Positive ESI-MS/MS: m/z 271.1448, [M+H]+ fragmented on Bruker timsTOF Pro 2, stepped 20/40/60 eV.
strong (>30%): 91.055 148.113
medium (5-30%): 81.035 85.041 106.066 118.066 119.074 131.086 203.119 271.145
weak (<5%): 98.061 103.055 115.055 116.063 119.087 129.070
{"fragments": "203.119 C12H15N2O+; 148.113 C10H14N+; 131.086 C10H11+; 119.074 C8H9N+; 118.066 C8H8N+; 91.055 C7H7+; 85.041 C3H5N2O+; 81.035 C5H5O+", "formula": "C16H18N2O2", "rdbe": "9", "smiles": "O=C(NCc1ccco1)NCC1(c2ccccc2)CC1"}
